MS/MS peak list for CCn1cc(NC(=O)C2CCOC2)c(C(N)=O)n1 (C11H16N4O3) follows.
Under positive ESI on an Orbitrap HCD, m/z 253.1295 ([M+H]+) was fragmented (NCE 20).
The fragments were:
peak(236.103, 999) peak(129.102, 99)
peak(155.093, 64) peak(235.119, 44)
peak(253.129, 27) peak(99.044, 25)
